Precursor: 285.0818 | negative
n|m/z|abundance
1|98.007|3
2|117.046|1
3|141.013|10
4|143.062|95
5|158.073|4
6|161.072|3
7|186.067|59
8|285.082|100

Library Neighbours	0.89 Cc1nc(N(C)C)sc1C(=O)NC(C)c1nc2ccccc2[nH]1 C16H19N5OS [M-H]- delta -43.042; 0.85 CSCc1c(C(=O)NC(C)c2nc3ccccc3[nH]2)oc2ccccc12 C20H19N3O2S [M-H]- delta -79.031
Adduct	[M-H]-
Neutral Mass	286.0888
Candidate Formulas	C14H14N4OS (+0.9 ppm), C10H19FO6S (+1.5 ppm), C11H15FN4O2S (-3.1 ppm), C6H10F4N8O (-8.0 ppm); 38 CHNOPSFCl formulas within 10 ppm
Formula	C14H14N4OS
Precursor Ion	C14H13N4OS-
Fragments	186.067 C10H8N3O-; 143.062 C9H7N2-; 141.013 C5H5N2OS-
Rdbe	10
Smiles	Cc1ncsc1C(=O)NC(C)c1nc2ccccc2[nH]1
Instrument	Bruker timsTOF Pro 2
Collision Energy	20 eV
Ccs	167.6
